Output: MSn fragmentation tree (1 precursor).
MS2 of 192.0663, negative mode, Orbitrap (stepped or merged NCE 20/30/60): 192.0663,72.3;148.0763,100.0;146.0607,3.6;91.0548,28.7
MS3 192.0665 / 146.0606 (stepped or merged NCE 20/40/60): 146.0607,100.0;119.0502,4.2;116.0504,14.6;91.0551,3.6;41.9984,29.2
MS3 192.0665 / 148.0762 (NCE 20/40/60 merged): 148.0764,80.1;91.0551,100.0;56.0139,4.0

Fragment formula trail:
C10H10NO3-, minus CH2O2 gives C9H8NO-
C10H10NO3-, minus CO2 gives C9H10NO-
{"adduct": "[M-H]-", "formula": "C10H11NO3", "class": "Organic acids and derivatives / Carboxylic acids and derivatives", "smiles": "Cc1ccc(C(=O)NCC(=O)O)cc1", "name": "4-Methylhippuric acid"}
